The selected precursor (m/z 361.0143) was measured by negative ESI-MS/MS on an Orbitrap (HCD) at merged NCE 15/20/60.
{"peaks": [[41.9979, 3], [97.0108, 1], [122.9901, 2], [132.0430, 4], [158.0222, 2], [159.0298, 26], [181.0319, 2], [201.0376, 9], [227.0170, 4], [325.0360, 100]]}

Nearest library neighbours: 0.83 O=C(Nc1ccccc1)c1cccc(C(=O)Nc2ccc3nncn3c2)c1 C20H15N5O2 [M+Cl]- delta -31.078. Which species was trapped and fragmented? [M+Cl]-. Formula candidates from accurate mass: C13H9F3N4OS (-0.1 ppm), C11H12ClN6O2P (+0.3 ppm), C15H15FO3S2 (+0.7 ppm), C12H13F3O5S (+4.0 ppm); 50 CHNOPSFCl formulas within 5 ppm. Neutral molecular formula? C13H9F3N4OS. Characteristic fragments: 41.9979 = cyanate. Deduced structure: O=C(Cc1cccs1)Nc1cnc2cc(C(F)(F)F)nn2c1.
